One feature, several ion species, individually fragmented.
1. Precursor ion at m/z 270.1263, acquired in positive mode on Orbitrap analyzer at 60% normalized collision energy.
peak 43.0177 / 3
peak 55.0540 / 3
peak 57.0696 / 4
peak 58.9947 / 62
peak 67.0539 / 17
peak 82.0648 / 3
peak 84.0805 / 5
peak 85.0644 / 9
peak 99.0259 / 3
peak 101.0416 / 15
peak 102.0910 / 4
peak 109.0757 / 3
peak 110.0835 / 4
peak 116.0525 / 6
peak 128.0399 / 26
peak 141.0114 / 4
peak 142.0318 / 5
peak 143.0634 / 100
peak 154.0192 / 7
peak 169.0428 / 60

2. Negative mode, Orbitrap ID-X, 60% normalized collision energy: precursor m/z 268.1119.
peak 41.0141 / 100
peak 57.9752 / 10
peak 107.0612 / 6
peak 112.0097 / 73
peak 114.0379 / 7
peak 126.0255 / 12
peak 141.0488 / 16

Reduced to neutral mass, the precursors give 269.1190 from 270.1263 as [M+H]+, 269.1192 from 268.1119 as [M-H]-.
What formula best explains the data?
C12H19N3O2S
Annotate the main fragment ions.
from the [M-H]- precursor, 141.0488 C6H9N2S-; 126.0255 C5H6N2S-; 114.0379 C5H8NS-; 112.0097 C4H4N2S-; 41.0141 CHN2-
Elucidated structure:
CCc1nc(NC(=O)NCC2CCCO2)sc1C
